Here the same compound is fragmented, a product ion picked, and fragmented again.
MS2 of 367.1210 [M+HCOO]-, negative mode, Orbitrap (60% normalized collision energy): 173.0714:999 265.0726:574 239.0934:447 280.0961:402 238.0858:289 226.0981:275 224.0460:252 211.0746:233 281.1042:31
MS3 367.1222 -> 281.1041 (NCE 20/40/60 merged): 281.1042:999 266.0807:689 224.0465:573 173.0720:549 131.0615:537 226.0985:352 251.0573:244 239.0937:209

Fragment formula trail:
C16H17F2N4O4- -(CH4F2O2)-> C15H13N4O2-
Formula: C15H16F2N4O2
Name: N-[5-(difluoromethyl)-1-methyl-1H-pyrazol-4-yl]-3-acetamido-4-methylbenzamide
Smiles: CC(=O)Nc1cc(C(=O)Nc2cnn(C)c2C(F)F)ccc1C
